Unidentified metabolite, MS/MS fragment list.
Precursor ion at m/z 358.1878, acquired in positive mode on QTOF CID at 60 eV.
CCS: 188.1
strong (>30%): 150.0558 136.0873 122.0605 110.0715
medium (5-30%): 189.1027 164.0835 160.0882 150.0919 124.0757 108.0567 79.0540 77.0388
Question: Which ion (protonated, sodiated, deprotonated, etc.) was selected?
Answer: [M+H]+
Question: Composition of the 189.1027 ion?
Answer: C11H13N2O+
Question: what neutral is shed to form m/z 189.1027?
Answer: C7H11N3O2
Question: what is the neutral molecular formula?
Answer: C18H23N5O3
Question: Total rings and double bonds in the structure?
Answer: 10
Question: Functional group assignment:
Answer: amide; methoxy; pyrrolidine
Question: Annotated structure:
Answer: C1CCc2onc(C(=O)N3CC(OC)CC3c3nnc4n3CCC4)c2C1
